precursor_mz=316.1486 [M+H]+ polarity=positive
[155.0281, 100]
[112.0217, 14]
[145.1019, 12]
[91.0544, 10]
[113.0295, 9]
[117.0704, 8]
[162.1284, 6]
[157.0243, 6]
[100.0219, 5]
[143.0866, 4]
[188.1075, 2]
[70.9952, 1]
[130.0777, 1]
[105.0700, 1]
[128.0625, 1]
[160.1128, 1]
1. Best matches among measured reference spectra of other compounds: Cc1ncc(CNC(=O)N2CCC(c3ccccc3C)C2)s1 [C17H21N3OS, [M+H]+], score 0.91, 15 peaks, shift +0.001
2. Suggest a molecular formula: C17H21N3OS
3. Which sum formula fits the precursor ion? C17H22N3OS+
4. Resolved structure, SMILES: C1(Cc2ccccc2)CCN(C(=O)NCc2cnc(C)s2)C1
5. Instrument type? Bruker timsTOF Pro 2
6. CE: 40 eV
7. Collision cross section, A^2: 183.1
